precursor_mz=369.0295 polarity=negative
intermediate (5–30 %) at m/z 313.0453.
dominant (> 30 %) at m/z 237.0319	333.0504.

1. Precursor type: [M+Cl]-
2. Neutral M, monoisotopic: 334.0599
3. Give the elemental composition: C13H13F3N2O3S
4. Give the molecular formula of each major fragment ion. 313.0453 C13H11F2N2O3S-
5. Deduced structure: FC(F)(F)CCS(=O)(=O)NCc1cncc(-c2ccco2)c1
6. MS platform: Orbitrap ID-X
7. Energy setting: NCE 15%
